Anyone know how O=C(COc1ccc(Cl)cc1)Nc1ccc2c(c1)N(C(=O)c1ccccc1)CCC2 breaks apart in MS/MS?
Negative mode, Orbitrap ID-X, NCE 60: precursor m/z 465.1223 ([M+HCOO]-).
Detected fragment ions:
126.9958 (100)
252.1030 (8)
333.0793 (3)
333.1178 (2)
361.1111 (12)
